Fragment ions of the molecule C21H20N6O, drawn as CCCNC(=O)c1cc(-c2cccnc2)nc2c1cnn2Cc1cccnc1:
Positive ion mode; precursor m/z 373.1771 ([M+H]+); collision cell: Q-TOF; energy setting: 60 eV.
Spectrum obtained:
80.0499 : 0.16
92.0498 : 1.00
155.0610 : 0.34
167.0613 : 0.16
168.0676 : 0.24
180.0559 : 0.11
181.0637 : 0.10
182.0720 : 0.55
195.0686 : 0.08
196.0774 : 0.09
208.0753 : 0.09
209.0829 : 0.42
210.0672 : 0.21
225.0784 : 0.10
237.0779 : 0.36
252.0884 : 0.09
259.0987 : 0.19
285.1017 : 0.09
286.1086 : 0.35
Ion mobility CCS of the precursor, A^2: 198.1
